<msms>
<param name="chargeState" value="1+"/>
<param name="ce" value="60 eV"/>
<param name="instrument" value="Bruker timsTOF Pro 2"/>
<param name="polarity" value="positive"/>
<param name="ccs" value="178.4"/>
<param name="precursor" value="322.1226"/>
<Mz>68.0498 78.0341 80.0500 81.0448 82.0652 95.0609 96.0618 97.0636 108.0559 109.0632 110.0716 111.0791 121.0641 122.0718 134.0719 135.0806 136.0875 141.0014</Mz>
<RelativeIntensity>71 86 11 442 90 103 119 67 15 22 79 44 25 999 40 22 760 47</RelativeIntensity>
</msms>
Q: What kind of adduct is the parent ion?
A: [M+H]+
Q: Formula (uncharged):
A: C15H19N3O3S
Q: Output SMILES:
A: CCOc1ccc(S(=O)(=O)Cc2nnc(C3CC3)n2C)cc1
